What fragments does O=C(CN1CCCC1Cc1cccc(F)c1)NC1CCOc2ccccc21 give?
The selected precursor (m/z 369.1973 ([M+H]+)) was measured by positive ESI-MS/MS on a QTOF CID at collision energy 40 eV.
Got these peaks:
79.0545:24 103.0544:22 105.0702:409 133.0653:999 192.1186:356 237.1398:25
